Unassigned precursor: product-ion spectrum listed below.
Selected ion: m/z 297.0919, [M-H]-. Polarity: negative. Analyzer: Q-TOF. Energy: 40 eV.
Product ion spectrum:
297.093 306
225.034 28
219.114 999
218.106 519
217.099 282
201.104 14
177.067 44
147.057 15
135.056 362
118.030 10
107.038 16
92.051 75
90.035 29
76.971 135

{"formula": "C13H18N2O4S", "smiles": "CS(=O)(=O)Nc1cccc(C(=O)NCC2CCCO2)c1"}
